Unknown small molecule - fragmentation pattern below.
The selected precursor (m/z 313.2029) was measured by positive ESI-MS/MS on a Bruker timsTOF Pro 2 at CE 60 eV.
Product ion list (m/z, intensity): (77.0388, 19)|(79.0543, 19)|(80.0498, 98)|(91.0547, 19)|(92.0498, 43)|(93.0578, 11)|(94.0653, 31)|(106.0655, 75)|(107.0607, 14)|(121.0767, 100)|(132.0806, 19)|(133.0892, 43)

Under [M+H]+, neutral M equals 313.2029 - 1.0073 = 312.1956 Da.
Taking C18H24N4O from the 20 candidates at 10 ppm (+2.0 ppm error, RDBE 9).
Peak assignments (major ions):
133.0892 C9H11N+, loss of C9H14N3O
121.0767 C7H9N2+, loss of C11H16N2O
106.0655 C7H8N+, loss of C11H17N3O
92.0498 C6H6N+, loss of C12H19N3O
80.0498 C5H6N+, loss of C13H19N3O
The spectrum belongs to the C18H24N4O compound CC(C)Nc1cccc(CNC(=O)N(C)Cc2ccncc2)c1.
